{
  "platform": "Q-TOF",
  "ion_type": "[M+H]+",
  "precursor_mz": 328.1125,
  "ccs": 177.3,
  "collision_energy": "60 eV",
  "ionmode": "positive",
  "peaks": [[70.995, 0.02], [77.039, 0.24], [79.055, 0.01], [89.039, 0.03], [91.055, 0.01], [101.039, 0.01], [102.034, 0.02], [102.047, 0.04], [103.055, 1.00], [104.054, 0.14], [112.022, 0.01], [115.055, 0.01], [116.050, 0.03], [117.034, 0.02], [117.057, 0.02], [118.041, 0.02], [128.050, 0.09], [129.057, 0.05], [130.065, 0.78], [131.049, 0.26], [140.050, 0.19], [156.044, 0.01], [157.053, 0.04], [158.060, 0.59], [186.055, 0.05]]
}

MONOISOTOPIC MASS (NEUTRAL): 327.1041
Precursor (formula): C17H18N3O2S+
Key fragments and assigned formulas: 158.060 C10H8NO+, 130.065 C9H8N+, 77.039 C6H5+
Can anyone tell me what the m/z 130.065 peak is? C9H8N+
Neutral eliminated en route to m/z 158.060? C7H10N2OS
Identify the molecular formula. C17H17N3O2S
What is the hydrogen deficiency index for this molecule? 11
Substructure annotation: amide; pyridine; furan; thiazole
Any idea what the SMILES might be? Cc1nc(CN(C)C(=O)c2ccc(-c3ccco3)nc2C)cs1
